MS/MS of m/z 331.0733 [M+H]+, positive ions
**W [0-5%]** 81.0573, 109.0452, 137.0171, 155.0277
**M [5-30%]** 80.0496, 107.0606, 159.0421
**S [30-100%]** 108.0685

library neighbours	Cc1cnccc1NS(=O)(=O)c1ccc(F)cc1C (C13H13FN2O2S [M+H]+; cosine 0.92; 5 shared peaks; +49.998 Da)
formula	C14H13F3N2O2S
groups	sulfonamide, benzene ring, pyridine, trifluoromethyl
smiles	Cc1ncccc1NS(=O)(=O)Cc1ccccc1C(F)(F)F
instrument	Bruker timsTOF Pro 2
collision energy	40 eV
ccs	165.7
